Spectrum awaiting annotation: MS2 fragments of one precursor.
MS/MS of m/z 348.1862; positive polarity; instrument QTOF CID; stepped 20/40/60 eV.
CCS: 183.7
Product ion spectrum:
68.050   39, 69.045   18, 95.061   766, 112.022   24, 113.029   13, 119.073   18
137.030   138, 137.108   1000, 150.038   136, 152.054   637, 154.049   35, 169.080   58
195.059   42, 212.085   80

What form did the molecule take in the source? [M+H]+. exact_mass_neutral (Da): 347.1780. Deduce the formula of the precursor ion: C17H26N5OS+. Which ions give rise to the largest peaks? 212.085 C9H14N3OS+, 195.059 C9H11N2OS+, 169.080 C8H13N2S+, 152.054 C8H10NS+, 150.038 C8H8NS+, 137.108 C8H13N2+, 137.030 C7H7NS+, 95.061 C5H7N2+. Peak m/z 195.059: C9H11N2OS+. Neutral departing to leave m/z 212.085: C8H12N2. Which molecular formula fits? C17H25N5OS. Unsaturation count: 8. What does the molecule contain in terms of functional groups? urea; pyrazole; thiazole. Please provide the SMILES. Cc1csc(C(NC(=O)NC(C)c2cnn(C(C)C)c2)C2CC2)n1.
